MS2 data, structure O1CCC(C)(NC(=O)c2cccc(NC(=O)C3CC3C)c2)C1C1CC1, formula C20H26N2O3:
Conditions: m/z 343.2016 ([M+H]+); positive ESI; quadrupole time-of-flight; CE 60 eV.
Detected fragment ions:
77.040 = 13 (C6H5+)
79.055 = 13 (C6H7+)
81.071 = 7 (C6H9+)
83.050 = 100 (C5H7O+)
91.055 = 18 (C7H7+)
92.050 = 22 (C6H6N+)
120.045 = 9 (C7H6NO+)
130.066 = 12 (C9H8N+)
131.073 = 13 (C9H9N+)
159.069 = 9 (C10H9NO+)
174.093 = 7 (C11H12NO+)
202.087 = 13 (C12H12NO2+)
